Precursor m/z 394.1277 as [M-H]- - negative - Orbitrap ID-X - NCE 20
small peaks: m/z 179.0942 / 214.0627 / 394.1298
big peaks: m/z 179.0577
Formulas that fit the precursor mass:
C15H23F6NO2S (-1.0 ppm), C18H17N7O4 (+2.0 ppm), C18H25N3O3S2 (+3.1 ppm); 64 CHNOPSFCl formulas within 5 ppm
Elemental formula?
C18H17N7O4
For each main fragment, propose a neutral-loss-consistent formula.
179.0577 C7H7N4O2-
Loss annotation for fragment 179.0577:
C11H9N3O2
Canonical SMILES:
Cn1ccnc1C1(CNC(=O)c2ccc(-n3cc[nH]c3=O)cc2)NC(=O)NC1=O
